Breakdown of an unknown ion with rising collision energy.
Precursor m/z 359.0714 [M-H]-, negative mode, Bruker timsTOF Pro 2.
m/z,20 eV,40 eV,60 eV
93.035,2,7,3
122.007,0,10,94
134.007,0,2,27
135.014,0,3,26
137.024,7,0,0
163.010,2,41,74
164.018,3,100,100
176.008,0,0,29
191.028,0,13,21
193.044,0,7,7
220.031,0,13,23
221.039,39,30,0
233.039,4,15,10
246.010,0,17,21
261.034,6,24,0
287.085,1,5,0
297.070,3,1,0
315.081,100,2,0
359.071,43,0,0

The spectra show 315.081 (C16H15N2O3S-) as the strongest signal at low energy, with 164.018 (C8H6NOS-) taking its place at high energy.
Formula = C17H16N2O5S
Smiles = Cc1oc(CN(C)C(=O)c2ccc3c(c2)NC(=O)CS3)cc1C(=O)O
